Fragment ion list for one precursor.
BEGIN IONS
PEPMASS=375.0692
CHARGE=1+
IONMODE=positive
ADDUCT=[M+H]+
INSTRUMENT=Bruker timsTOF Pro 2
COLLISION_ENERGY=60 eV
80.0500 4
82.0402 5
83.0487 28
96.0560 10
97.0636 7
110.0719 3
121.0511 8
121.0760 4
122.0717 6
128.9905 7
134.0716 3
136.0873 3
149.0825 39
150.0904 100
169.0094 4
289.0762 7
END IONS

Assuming [M+H]+, what neutral mass results? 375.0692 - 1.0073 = 374.0619 Da.
Filtering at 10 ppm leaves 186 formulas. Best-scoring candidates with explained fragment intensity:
C15H14N6O2S2 -0.1 ppm, 100%
C13H8F2N10S -0.8 ppm, 100%
C14H16ClFN4O3S +1.0 ppm, 100%
Fragment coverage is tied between C14H16ClFN4O3S and C15H14N6O2S2; the assignment is C14H16ClFN4O3S (+1.0 ppm, RDBE 8).
Subformula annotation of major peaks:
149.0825 C7H9N4+, loss of C7H8ClFO3S
128.9905 C6H3ClF+, loss of C8H14N4O3S
122.0717 C6H8N3+, loss of C8H9ClFNO3S
121.0760 C7H9N2+, loss of C7H8ClFN2O3S
121.0511 C5H5N4+, loss of C9H12ClFO3S
96.0560 C4H6N3+, loss of C10H11ClFNO3S
82.0402 C3H4N3+, loss of C11H13ClFNO3S
Annotated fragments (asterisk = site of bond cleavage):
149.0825 *Cc1nc2n(n1)CCCC2N*
128.9905 *c1cccc(Cl)c1F
122.0717 *c1nc2n(n1)CCCC2*
Match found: C14H16ClFN4O3S / COCc1nc2n(n1)CCCC2NS(=O)(=O)c1cccc(Cl)c1F
Chiral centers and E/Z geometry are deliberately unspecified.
